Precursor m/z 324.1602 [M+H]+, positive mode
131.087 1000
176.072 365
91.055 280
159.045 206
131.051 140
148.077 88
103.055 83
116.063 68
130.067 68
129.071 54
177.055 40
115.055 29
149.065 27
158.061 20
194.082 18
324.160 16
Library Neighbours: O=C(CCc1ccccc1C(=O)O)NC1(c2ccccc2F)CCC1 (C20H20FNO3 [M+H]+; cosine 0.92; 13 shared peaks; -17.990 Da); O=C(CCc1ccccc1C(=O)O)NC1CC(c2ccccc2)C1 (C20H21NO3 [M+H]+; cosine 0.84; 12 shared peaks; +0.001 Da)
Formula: C20H21NO3
Fragments: 176.072 C10H10NO2+; 159.045 C10H7O2+; 148.077 C9H10NO+; 131.087 C10H11+; 131.051 C9H7O+; 116.063 C9H8+; 103.055 C8H7+; 91.055 C7H7+
Diagnostic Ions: 91.055 = benzyl/tropylium
Smiles: c1(C(=O)O)ccccc1CCC(=O)NC1c2ccccc2CC1C
Name: 2-{2-[(2-methyl-2,3-dihydro-1H-inden-1-yl)carbamoyl]ethyl}benzoic acid
Instrument: Bruker timsTOF Pro 2
Collision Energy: 20/40/60 eV combined
Ccs: 178.5
